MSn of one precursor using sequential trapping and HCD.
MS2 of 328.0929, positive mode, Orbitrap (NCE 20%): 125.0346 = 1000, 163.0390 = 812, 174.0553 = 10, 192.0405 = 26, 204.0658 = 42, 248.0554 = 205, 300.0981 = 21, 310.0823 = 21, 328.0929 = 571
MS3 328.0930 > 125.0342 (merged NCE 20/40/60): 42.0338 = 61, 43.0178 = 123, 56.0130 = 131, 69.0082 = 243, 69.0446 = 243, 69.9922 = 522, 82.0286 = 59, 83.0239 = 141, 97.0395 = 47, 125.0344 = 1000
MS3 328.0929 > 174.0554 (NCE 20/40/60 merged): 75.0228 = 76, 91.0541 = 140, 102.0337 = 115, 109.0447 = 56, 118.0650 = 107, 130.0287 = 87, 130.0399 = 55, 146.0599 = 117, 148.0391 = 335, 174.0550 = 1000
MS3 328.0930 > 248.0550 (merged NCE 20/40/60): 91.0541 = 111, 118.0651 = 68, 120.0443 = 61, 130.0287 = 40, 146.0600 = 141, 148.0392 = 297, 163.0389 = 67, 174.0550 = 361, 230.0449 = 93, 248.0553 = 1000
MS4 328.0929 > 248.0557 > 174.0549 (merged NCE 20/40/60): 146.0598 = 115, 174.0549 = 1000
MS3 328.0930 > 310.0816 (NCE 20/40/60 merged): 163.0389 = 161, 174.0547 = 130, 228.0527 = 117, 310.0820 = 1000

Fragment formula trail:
C16H14N3O5+ -(C11H9NO3)-> C5H5N2O2+
C16H14N3O5+ -(C6H6N2O3)-> C10H8NO2+
C16H14N3O5+ -(H2O)-> C16H12N3O4+
- The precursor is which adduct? [M+H]+
- Chemical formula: C16H13N3O5
- Molecular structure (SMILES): c1cc(-c2cc(C(=O)Nc3cc(C)on3)no2)cc2c1OCCO2
